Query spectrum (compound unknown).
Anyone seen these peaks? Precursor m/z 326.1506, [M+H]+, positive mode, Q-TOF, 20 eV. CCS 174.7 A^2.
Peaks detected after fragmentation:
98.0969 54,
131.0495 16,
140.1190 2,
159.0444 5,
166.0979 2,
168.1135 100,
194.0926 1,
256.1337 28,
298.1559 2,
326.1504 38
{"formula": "C18H19N3O3", "smiles": "O=C(Cc1coc2ccccc12)N1CCCCCC1c1ncon1", "name": "2-(1-benzofuran-3-yl)-1-[2-(1,2,4-oxadiazol-3-yl)azepan-1-yl]ethan-1-one"}
